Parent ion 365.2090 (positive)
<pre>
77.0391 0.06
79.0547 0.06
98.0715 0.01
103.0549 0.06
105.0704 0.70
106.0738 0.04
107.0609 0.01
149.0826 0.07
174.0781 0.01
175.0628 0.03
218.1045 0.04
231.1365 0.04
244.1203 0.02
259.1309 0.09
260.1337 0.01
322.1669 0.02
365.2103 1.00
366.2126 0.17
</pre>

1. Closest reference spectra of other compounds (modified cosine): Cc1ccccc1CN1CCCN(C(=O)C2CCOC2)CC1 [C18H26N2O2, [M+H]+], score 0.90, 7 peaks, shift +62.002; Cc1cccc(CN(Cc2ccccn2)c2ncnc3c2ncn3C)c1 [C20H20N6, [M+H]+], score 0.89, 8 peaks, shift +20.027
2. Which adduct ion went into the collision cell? [M+H]+
3. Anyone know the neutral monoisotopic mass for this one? 364.2012
4. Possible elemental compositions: C20H24N6O (+1.5 ppm), C17H25FN6O2 (-1.6 ppm), C19H28F4O2 (-2.3 ppm), C17H30F2N2O2S (+5.8 ppm), C11H27F3N6O4 (-7.9 ppm); 43 CHNOPSFCl formulas within 10 ppm
5. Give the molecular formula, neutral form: C20H24N6O
6. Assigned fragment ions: 259.1309 C12H15N6O+; 149.0826 C7H9N4+; 105.0704 C8H9+
7. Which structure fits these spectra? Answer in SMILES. Cc1cccc(CN2CCN(C(=O)c3nc4nc(C)cc(C)n4n3)CC2)c1
8. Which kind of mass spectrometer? Bruker timsTOF Pro 2
9. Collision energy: stepped 20/40/60 eV
10. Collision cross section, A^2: 190.7
